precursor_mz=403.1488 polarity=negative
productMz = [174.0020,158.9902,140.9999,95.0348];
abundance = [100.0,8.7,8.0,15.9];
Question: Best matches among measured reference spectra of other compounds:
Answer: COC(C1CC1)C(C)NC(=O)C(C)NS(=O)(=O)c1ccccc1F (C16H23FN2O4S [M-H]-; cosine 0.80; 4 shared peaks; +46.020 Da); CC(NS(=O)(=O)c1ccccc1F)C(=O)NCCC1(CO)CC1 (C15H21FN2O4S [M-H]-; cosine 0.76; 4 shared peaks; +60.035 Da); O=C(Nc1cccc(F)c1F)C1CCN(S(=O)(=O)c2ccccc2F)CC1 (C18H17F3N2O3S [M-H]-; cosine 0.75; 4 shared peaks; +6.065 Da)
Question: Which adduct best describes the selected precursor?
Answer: [M-H]-
Question: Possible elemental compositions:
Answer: C21H25FN2O3S (-2.3 ppm), C24H21FN2O3 (+6.1 ppm), C13H30Cl2N6O2S (+8.1 ppm); 149 CHNOPSFCl formulas within 10 ppm
Question: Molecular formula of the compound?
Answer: C21H25FN2O3S
Question: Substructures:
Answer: amide; sulfonamide; benzene ring; piperidine; aryl fluoride
Question: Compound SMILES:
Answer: O=C(NCCCc1ccccc1)C1CCN(S(=O)(=O)c2ccccc2F)CC1
Question: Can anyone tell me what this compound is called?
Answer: 1-(2-fluorobenzenesulfonyl)-N-(3-phenylpropyl)piperidine-4-carboxamide
Question: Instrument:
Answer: Bruker timsTOF Pro 2
Question: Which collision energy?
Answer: 40 eV
Question: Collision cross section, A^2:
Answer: 192.4
